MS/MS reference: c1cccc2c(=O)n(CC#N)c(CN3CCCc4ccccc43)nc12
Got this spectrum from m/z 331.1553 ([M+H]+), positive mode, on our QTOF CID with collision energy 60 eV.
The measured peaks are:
91.055 305 C7H7+
105.070 47 C8H9+
117.058 278 C8H7N+
118.066 575 C8H8N+
130.066 466 C9H8N+
131.073 634 C9H9N+
144.081 77 C10H10N+
146.097 999 C10H12N+
Collision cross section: 180.9
